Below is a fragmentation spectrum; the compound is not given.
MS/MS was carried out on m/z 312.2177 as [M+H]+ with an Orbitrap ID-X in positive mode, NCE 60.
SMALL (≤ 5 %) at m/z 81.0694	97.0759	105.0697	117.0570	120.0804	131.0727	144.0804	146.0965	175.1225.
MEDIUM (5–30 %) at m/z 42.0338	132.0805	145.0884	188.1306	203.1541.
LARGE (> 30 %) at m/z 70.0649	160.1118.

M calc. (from [M+H]+): 312.2177 - 1.0073 = 311.2104 Da
Filtering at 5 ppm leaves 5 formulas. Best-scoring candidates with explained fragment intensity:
C10H29N7O2S +0.3 ppm, 42%
C18H25N5 -1.8 ppm, 100%
C17H29NO4 +2.5 ppm, 43%
C15H31F2NOS +3.2 ppm, 42%
In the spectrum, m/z 188.1306 is attributed to C12H16N2+ from C18H25N5, which C17H29NO4 cannot reproduce.
Selected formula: C18H25N5 (error -1.8 ppm, RDBE 9).
Peak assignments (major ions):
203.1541 C13H19N2+, loss of C5H7N3
188.1306 C12H16N2+, loss of C6H10N3
160.1118 C11H14N+, loss of C7H12N4
145.0884 C10H11N+, loss of C8H15N4
144.0804 C10H10N+, loss of C8H16N4
132.0805 C9H10N+, loss of C9H16N4
70.0649 C4H8N+, loss of C14H18N4
42.0338 C2H4N+, loss of C16H22N4
Structural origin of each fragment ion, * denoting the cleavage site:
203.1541 *CN1CCN(c2cccc(C)c2C)CC1
188.1306 *N1CCN(c2cccc(C)c2C)CC1
Note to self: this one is c1(C)c(C)cccc1N1CCN(Cc2nnc3n2CCC3)CC1, C18H25N5.
